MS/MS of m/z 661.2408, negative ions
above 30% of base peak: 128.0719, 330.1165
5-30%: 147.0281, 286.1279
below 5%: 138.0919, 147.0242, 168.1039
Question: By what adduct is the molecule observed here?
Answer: [2M-H]-
Question: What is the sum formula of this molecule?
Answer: C18H21NO3S
Question: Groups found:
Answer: carboxylic acid; amide; benzene ring; piperidine; thiophene
Question: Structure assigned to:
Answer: 1-[4-(1-benzothiophen-3-yl)butanoyl]piperidine-4-carboxylic acid
Question: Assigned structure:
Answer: O=C(O)C1CCN(C(=O)CCCc2csc3ccccc23)CC1
Question: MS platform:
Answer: Bruker timsTOF Pro 2
Question: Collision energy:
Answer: 60 eV
Question: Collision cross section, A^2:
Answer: 257.2
